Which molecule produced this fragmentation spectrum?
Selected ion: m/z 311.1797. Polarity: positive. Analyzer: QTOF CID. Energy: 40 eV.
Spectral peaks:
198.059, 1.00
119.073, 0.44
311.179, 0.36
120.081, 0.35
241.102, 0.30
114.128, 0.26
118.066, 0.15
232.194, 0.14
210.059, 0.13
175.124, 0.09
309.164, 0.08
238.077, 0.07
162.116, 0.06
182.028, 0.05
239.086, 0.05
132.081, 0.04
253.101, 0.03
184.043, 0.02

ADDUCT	[M+H]+
FORMULA	C16H26N2O2S
SMILES	CC(C)CCN1CCN(c2ccc(S(C)(=O)=O)cc2)CC1
